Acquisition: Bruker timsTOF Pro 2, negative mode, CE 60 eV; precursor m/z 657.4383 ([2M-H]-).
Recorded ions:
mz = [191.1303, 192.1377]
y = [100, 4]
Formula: C18H27N5O. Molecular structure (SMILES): O=C(NCC1CC=CCC1)N1CCCC(c2n[nH]c(C3CC3)n2)C1.
